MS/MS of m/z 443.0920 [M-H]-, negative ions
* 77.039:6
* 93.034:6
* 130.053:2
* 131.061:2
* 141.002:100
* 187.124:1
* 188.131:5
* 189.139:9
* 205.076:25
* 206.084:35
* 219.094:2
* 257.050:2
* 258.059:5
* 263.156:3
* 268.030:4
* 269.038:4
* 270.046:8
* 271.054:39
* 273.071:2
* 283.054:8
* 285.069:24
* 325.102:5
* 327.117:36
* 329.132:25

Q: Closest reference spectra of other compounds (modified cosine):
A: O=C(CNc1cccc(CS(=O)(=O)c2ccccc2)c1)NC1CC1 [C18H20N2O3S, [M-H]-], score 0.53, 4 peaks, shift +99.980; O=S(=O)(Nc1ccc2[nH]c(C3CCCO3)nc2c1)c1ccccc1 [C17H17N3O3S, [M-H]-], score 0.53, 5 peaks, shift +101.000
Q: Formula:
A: C19H22F2N2O4S2
Q: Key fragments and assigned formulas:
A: 327.117 C18H19N2O2S-; 189.139 C12H17N2-; 141.002 C6H5O2S-
Q: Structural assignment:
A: CCCCN1Cc2cccc(NS(=O)(=O)c3ccccc3S(=O)(=O)C(F)F)c2C1
Q: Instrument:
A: Bruker timsTOF Pro 2
Q: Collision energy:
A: 60 eV
Q: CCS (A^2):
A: 206.1
